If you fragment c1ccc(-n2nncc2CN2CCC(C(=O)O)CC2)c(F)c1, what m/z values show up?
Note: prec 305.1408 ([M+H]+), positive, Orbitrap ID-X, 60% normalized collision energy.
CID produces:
m/z,rel. int.
44.050,0.17
53.039,0.06
67.054,0.08
81.034,0.09
84.081,0.06
94.065,0.05
96.081,0.11
99.044,0.49
135.048,0.11
136.056,0.20
142.087,1.00
148.056,0.13
